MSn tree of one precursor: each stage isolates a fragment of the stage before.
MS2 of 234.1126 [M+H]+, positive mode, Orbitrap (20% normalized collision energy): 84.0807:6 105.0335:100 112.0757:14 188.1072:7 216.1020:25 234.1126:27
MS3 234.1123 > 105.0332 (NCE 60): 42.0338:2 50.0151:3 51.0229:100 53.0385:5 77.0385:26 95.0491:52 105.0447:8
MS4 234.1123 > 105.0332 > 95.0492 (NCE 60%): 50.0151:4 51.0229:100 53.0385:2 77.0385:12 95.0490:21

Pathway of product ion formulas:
C13H16NO3+ -(C6H11NO2)-> C7H5O+
1. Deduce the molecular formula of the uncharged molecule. C13H15NO3
2. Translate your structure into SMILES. OC(=O)C1CCCN(C(=O)c2ccccc2)C1
3. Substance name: 1-Benzoylpiperidine-3-carboxylic acid
